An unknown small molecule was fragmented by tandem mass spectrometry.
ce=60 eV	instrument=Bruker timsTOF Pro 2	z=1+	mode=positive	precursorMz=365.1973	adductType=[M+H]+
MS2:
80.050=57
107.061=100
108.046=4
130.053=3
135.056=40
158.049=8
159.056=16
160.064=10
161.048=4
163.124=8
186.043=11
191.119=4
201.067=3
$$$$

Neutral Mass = 364.1899
Precursor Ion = C21H25N4O2+
Fragments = 191.119 C11H15N2O+; 186.043 C10H6N2O2+; 163.124 C10H15N2+; 160.064 C9H8N2O+; 159.056 C9H7N2O+; 158.049 C9H6N2O+; 135.056 C7H7N2O+; 107.061 C6H7N2+
Formula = C21H24N4O2
Rdbe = 12
Groups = amide, methoxy, benzene ring, pyridine, pyrazole
Smiles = C1CC1c1c(C(=O)Nc2ccc(OC)c3ncccc23)cnn1CC(C)C
